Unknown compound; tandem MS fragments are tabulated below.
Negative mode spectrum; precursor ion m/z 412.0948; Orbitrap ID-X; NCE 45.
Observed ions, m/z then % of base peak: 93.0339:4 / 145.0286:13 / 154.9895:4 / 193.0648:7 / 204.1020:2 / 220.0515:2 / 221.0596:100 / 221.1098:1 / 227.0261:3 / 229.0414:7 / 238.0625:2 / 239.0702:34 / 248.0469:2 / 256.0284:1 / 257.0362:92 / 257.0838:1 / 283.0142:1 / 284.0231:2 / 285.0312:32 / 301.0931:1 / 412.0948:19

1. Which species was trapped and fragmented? [M-H]-
2. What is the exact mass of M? 413.1030
3. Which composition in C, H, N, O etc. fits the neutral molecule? C22H20ClNO5
4. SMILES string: O=C1C(=O)N(CC2CCCO2)C(c2ccc(O)cc2)C1=C(O)c1ccc(Cl)cc1
